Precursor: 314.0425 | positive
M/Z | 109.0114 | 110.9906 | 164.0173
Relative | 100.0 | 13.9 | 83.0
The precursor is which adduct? [M+H]+. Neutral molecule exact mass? 313.0344. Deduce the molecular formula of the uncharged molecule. C15H11N3OS2. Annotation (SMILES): c1csc(-c2cnc(CSc3nc4ccccc4[nH]3)o2)c1. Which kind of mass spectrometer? Bruker timsTOF Pro 2. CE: 20/40/60 eV combined. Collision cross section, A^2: 173.3.
